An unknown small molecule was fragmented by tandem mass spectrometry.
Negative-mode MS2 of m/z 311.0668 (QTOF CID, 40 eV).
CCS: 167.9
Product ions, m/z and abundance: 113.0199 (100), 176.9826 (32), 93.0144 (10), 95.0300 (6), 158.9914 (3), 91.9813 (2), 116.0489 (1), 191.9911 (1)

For [M-H]- the neutral molecule weighs 311.0668 + 1.0073 = 312.0741.
Accurate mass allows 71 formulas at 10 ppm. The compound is C14H14F2N2O2S (-1.1 ppm, 8 rings plus double bonds).
Observed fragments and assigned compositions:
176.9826 C6H3F2O2S-, loss of C8H10N2
95.0300 C6H4F-, loss of C8H9FN2O2S
93.0144 C6H2F-, loss of C8H11FN2O2S
Product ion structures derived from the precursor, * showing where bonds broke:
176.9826 *S(=O)(=O)c1cc(F)ccc1F
It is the C14H14F2N2O2S compound drawn as NC(CNS(=O)(=O)c1cc(F)ccc1F)c1ccccc1.
